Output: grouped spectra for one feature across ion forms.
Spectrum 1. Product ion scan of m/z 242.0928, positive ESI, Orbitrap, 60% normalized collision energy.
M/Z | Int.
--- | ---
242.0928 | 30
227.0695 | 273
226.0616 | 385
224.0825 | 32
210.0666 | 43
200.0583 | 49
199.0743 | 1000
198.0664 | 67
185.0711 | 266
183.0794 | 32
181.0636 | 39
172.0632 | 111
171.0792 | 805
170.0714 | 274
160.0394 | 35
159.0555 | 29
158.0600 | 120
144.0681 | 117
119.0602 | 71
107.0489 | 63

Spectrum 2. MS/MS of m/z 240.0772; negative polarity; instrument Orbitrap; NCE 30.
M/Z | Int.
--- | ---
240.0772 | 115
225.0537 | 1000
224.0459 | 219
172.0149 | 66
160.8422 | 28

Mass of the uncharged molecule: 241.0855 from 242.0928 as [M+H]+; 241.0845 from 240.0772 as [M-H]-.
{"formula": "C13H11N3O2", "fragments": "from the [M-H]- precursor, 225.0537 C12H7N3O2-, 224.0459 C12H6N3O2-", "smiles": "COc1ccc2c(c1)C(=Cc1cnc[nH]1)C(=O)N2"}
